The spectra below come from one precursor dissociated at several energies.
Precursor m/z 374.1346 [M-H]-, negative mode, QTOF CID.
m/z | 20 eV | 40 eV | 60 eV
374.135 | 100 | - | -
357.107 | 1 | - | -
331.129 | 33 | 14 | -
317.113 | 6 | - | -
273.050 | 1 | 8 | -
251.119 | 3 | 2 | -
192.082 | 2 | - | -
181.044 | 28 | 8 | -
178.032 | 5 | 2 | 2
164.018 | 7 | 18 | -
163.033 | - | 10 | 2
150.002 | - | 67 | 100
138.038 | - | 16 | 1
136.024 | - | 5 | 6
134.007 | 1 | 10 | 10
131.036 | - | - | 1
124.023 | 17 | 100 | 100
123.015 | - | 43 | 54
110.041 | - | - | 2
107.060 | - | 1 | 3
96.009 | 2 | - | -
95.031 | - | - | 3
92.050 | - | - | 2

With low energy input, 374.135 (C19H21FN3O2S-) is the prominent product ion; with high energy input, 124.023 (C6H6NS-) is.
What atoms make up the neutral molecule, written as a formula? C19H22FN3O2S. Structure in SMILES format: c1cc(N(CC(=O)Nc2ccccc2SCC(N)=O)C(C)C)ccc1F. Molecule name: 2-[(2-{2-[(4-fluorophenyl)(propan-2-yl)amino]acetamido}phenyl)sulfanyl]acetamide.
